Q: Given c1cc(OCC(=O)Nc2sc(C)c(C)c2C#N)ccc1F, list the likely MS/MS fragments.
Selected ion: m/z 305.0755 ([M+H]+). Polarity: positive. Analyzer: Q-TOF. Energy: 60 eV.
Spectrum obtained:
strong (above 30% of base peak): 95.030 [C6H4F+]
medium (5-30%): 74.015 [C6H2+],75.024,77.038 [C6H5+],97.010,97.045 [C6H6F+],118.054,136.023,138.038,150.038,151.034,165.049
